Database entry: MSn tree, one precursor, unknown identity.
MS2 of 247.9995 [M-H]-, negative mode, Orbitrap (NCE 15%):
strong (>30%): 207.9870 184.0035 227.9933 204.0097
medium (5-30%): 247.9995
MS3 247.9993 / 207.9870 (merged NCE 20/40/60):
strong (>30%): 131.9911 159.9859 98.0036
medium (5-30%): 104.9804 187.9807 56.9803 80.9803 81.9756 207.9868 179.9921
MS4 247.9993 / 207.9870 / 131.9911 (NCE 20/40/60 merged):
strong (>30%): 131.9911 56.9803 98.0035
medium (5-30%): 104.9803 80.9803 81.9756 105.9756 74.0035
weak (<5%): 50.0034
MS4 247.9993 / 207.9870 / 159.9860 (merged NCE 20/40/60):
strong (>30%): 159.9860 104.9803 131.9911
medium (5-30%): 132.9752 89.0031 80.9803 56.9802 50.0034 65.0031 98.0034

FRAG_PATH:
C9H5F3NO2S-, minus F2H2 gives C9H3FNO2S-, minus C2HFO2 gives C7H2NS-
C9H5F3NO2S-, minus F2H2 gives C9H3FNO2S-, minus CHFO gives C8H2NOS-
formula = C9H6F3NO2S
smiles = O=C(O)c1cc2sccc2n1CC(F)(F)F
name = 4-(2,2,2-trifluoroethyl)-4H-thieno[3,2-b]pyrrole-5-carboxylic acid
